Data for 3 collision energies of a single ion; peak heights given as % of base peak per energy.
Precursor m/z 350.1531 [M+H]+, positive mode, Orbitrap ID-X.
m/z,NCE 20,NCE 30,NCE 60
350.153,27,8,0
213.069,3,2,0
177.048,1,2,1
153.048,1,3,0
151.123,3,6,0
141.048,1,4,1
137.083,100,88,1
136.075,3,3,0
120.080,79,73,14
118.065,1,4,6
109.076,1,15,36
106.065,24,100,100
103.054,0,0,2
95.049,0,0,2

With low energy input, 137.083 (C8H11NO+) is the prominent product ion; with high energy input, 106.065 (C7H8N+) is.
fragments: 137.083 C8H11NO+; 120.080 C8H10N+; 109.076 C6H9N2+; 106.065 C7H8N+
formula: C17H23N3O3S
smiles: Cn1cc(S(=O)(=O)N(CCO)c2ccccc2)c(C2CCCC2)n1
